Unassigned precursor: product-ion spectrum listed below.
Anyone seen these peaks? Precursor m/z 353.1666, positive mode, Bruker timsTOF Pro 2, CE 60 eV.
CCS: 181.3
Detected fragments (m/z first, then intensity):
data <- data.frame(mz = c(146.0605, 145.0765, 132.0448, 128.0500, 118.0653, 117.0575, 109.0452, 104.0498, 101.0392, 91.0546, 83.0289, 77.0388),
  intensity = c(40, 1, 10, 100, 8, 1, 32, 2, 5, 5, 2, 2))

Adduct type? [M+H]+. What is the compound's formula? C21H21FN2O2. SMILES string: O=C(CC1C(=O)Nc2ccccc21)NC1CCC(c2cccc(F)c2)C1.
